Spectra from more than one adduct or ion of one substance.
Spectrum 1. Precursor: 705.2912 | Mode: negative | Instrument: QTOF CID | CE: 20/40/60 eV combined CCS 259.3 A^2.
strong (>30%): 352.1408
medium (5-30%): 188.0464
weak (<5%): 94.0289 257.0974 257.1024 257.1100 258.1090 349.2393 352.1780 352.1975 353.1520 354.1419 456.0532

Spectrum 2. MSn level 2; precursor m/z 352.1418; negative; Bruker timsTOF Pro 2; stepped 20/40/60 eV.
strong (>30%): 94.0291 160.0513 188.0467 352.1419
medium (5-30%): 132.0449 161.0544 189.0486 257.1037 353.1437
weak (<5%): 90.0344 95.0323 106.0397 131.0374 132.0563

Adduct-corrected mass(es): 353.1492 from 705.2912 as [2M-H]-; 353.1491 from 352.1418 as [M-H]-.
formula: C18H19N5O3
fragments: from the [M-H]- precursor, 257.1037 C13H13N4O2-; 188.0467 C9H6N3O2-; 160.0513 C8H6N3O-; 132.0449 C8H6NO-; 94.0291 C5H4NO-
smiles: C1C(Oc2ccncc2)CCN1C(=O)Cc1c(C)[nH]c2ccnn2c1=O
